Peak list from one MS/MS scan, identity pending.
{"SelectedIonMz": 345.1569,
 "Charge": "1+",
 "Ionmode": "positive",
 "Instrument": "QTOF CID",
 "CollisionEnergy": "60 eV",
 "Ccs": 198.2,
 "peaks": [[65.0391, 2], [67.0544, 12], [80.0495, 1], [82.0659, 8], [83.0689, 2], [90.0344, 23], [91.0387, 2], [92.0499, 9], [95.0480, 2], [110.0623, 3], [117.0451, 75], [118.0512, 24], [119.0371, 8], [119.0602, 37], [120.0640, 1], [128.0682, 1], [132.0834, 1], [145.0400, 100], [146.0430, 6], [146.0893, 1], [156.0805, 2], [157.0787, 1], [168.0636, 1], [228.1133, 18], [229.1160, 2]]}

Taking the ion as [M+H]+, the neutral mass is 345.1569 - 1.0073 = 344.1496 Da.
Against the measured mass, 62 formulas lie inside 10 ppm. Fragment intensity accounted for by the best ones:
C10H20N10O2S +1.4 ppm, 99%
C17H20N4O4 +3.4 ppm, 98%
C17H20F4N2O -4.5 ppm, 99%
C11H21N8O3P +6.4 ppm, 99%
Coverage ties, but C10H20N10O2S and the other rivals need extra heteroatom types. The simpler C17H20N4O4 is right (+3.4 ppm; RDBE 10).
So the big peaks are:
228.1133 C13H14N3O+, loss of C4H7NO3
145.0400 C8H5N2O+, loss of C9H16N2O3
119.0602 C7H7N2+, loss of C10H14N2O4
117.0451 C7H5N2+, loss of C10H16N2O4
92.0499 C6H6N+, loss of C11H15N3O4
90.0344 C6H4N+, loss of C11H17N3O4
67.0544 C5H7+, loss of C12H14N4O4
Candidate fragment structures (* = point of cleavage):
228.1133 *C1(NC(=O)c2ccc3[nH]ncc3c2)CCCC1
145.0400 *C(=O)c1ccc2[nH]ncc2c1
119.0602 *c1ccc2[nH]ncc2c1
117.0451 *c1ccc2[nH]ncc2c1
Note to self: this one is COC(=O)CNC(=O)C1(NC(=O)c2ccc3[nH]ncc3c2)CCCC1, C17H20N4O4.
